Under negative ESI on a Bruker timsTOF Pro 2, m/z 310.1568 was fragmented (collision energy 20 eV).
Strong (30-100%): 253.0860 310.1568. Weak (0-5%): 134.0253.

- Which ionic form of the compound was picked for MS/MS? [M-H]-
- Formula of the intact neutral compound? C18H21N3O2
- Which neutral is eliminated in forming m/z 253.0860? C4H9
- Resolved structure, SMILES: CCC(C)Oc1ccc(NC(=O)c2ccnc(C3CC3)n2)cc1
